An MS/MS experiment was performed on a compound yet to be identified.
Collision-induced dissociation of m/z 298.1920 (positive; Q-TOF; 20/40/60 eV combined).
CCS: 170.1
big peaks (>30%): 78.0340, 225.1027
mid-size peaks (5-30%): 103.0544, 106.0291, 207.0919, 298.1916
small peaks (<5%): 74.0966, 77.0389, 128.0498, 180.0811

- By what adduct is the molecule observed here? [M+H]+
- Calc. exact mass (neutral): 297.1841
- Which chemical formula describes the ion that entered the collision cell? C18H24N3O+
- Major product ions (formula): 225.1027 C14H13N2O+, 207.0919 C14H11N2+, 106.0291 C6H4NO+, 103.0544 C8H7+, 78.0340 C5H4N+
- What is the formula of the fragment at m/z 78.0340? C5H4N+
- Detected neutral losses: C4H11N (diethylamine) to 225.1027
- Diagnostic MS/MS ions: 77.0389 = phenyl
- Which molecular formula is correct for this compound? C18H23N3O
- Rings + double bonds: 9
- Functional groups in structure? amide, tertiary amine, benzene ring, pyridine
- Suggested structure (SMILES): CCN(CC)C(CNC(=O)c1ccccn1)c1ccccc1
